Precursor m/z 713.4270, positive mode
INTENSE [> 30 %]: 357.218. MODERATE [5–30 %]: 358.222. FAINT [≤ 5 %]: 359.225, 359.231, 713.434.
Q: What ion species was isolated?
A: [2M+H]+
Q: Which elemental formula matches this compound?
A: C21H28N2O3
Q: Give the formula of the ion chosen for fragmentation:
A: C42H57N4O6+
Q: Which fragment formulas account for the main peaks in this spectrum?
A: 357.218 C21H29N2O3+
Q: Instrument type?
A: Bruker timsTOF Pro 2
Q: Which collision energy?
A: 20 eV
Q: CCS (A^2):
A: 274.0
